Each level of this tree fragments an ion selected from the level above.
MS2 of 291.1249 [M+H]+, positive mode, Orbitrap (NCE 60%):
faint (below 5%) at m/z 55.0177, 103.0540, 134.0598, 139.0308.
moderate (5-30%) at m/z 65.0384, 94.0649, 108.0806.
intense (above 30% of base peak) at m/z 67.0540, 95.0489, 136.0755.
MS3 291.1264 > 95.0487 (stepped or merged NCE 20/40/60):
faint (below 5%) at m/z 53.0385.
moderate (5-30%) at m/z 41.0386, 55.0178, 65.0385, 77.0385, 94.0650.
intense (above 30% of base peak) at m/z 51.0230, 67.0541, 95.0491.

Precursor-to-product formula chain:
C16H20ClN2O+ -(C10H13ClN2)-> C6H7O+
What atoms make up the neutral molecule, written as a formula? C16H19ClN2O. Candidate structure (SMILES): Cc1nc2c(o1)CCCC2NC(C)c1ccccc1Cl.
